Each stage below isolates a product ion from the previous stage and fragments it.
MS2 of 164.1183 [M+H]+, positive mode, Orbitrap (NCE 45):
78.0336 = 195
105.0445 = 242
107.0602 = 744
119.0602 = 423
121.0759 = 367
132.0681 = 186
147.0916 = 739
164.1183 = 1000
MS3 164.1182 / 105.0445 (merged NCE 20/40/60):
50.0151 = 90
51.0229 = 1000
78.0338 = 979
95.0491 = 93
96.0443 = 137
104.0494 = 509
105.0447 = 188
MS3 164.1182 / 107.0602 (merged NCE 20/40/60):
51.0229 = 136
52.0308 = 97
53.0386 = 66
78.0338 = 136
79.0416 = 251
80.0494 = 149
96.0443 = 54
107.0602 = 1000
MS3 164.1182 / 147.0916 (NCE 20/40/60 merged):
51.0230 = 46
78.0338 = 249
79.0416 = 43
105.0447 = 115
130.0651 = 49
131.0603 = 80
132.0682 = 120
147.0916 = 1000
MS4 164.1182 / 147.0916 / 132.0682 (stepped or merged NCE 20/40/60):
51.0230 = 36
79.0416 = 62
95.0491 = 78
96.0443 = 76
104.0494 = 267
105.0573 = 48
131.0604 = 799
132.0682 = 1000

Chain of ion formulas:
C9H14N3+, minus C3H9N gives C6H5N2+
C9H14N3+, minus C3H7N gives C6H7N2+
C9H14N3+, minus H3N gives C9H11N2+, minus CH3 gives C8H8N2+
FORMULA	C9H13N3
SMILES	NC1CCN(c2cccnc2)C1
